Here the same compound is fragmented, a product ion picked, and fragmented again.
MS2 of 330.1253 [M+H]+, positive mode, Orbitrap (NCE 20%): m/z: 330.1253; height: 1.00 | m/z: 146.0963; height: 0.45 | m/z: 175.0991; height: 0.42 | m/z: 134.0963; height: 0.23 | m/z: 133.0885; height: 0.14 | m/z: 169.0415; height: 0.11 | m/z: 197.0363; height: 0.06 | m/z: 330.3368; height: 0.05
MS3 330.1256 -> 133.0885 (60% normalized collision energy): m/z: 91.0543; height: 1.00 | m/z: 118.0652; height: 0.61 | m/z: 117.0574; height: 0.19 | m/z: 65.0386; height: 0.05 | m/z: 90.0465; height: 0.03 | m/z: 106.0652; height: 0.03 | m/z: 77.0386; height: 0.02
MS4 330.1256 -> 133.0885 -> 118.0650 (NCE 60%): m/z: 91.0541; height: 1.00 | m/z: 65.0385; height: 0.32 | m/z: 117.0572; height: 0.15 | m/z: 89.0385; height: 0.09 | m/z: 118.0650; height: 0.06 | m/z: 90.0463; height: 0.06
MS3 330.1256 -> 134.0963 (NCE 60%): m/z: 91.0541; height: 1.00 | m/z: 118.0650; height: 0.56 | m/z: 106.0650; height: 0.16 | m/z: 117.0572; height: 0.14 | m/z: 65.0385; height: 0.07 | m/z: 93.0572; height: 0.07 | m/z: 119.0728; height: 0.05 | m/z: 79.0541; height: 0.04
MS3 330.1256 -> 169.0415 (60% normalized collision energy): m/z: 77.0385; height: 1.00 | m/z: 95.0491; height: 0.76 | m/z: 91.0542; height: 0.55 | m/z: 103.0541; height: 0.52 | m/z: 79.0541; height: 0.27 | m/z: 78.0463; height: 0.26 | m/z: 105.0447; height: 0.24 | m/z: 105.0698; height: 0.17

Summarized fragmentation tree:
C19H21ClNO2+ -(C10H10ClO2)-> C9H11N+ -(CH3)-> C8H8N+
C19H21ClNO2+ -(C10H9ClO2)-> C9H12N+
C19H21ClNO2+ -(C10H11NO)-> C9H10ClO+
Determine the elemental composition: C19H20ClNO2. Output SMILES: Cc1cc(OCC(=O)N2c3ccccc3CC2C)cc(C)c1Cl.
